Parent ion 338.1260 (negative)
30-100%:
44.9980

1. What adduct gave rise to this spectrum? [M+HCOO]-
2. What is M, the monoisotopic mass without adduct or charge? 293.1277
3. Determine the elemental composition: C16H15N5O
4. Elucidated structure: C(=O)(Nc1cnn(-c2ncccc2C#N)c1)C1=C(C)CCC1
5. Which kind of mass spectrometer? Orbitrap ID-X
6. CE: 60% (normalized)
